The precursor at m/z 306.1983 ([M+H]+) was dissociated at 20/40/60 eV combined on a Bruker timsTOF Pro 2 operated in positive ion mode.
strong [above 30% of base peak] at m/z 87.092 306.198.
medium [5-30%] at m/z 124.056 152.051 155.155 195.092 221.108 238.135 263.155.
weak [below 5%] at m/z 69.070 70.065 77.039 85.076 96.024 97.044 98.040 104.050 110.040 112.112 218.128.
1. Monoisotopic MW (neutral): 305.1903
2. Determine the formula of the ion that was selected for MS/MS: C17H25FN3O+
3. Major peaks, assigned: 238.135 C12H17FN3O+; 221.108 C12H14FN2O+; 155.155 C9H19N2+; 124.056 C7H7FN+; 87.092 C4H11N2+
4. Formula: C17H24FN3O
5. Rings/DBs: 7
6. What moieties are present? amide, tertiary amine, pyridine, piperazine, aryl fluoride
7. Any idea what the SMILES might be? O=C(CCc1cncc(F)c1)N1CCN(C2CCCC2)CC1
